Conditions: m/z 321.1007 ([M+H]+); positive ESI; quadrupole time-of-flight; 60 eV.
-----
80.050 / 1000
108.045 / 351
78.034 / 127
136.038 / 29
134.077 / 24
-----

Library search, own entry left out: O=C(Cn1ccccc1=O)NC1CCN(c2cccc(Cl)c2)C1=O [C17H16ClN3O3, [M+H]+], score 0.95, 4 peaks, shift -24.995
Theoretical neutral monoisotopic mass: 320.0928
Candidate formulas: C15H9FN8 (0.0 ppm), C9H16F4N4O2S (+1.3 ppm), C16H17ClN2O3 (+2.0 ppm), C13H21ClN2O3S (-8.5 ppm); 75 CHNOPSFCl formulas within 10 ppm
Neutral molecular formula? C16H17ClN2O3
SMILES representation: CC(CNC(=O)Cn1ccccc1=O)Oc1ccc(Cl)cc1
